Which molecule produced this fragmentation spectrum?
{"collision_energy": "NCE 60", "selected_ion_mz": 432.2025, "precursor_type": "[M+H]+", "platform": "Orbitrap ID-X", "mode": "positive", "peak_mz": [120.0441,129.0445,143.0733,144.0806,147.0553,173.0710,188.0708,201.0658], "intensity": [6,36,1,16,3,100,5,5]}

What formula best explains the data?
C24H25N5O3
Output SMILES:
CC(NC(=O)C(C)n1cnc2ccccc2c1=O)C(=O)NCCc1c[nH]c2ccccc12
State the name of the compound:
(2S)-N-[2-(1H-indol-3-yl)ethyl]-2-[2-(4-oxoquinazolin-3-yl)propanoylamino]propanamide
